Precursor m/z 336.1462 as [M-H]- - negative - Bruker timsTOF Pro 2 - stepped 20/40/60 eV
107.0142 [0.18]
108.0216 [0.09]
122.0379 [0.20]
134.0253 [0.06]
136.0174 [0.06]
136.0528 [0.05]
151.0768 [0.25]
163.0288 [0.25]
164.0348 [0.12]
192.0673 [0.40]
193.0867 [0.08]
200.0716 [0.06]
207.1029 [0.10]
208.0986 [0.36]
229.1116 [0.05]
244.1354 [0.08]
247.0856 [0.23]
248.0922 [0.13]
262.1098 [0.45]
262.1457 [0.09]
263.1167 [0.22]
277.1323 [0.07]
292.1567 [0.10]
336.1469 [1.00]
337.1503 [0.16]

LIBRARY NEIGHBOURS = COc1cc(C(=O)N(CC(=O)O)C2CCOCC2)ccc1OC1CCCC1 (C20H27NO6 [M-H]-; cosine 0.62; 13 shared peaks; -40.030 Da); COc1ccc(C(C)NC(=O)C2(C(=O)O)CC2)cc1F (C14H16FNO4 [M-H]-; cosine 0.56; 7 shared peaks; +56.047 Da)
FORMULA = C17H23NO6
SMILES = CCOc1cc(C(=O)N(CC(=O)O)C2CCOCC2)ccc1OC
NAME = 2-[1-(3-ethoxy-4-methoxyphenyl)-N-(oxan-4-yl)formamido]acetic acid
